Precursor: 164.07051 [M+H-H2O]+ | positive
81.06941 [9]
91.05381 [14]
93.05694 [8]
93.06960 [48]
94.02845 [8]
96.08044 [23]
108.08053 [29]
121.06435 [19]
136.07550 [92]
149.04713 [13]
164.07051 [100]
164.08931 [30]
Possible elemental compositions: C9H11NO3 (-0.5 ppm), C7H13F2NS (+0.7 ppm), C4H12ClN5O (+4.2 ppm)
What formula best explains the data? C9H11NO3
Main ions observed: 149.04713 C8H7NO2+; 136.07550 C8H10NO+; 121.06435 C8H9O+; 108.08053 C7H10N+; 96.08044 C6H10N+
Propose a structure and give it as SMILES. CC(C)c1ccc(C(=O)O)c(=O)[nH]1
Instrument: Orbitrap ID-X
Collision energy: NCE 20%
